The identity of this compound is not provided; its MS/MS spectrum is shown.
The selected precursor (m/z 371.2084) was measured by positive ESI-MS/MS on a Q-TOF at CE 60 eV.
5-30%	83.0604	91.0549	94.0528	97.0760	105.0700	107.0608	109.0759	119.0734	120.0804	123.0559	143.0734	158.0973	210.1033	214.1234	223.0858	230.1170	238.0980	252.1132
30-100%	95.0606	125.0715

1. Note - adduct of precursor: [M+H]+
2. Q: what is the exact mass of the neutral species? 370.2005
3. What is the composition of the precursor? C20H27N4O3+
4. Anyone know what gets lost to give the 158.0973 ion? C9H15N3O3
5. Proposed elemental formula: C20H26N4O3
6. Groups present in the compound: amide, lactam, benzene ring, morpholine, pyrazole
7. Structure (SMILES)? CCc1ccc(CC)c(NC(=O)C2OCC(=O)N(C)C2c2cnn(C)c2)c1
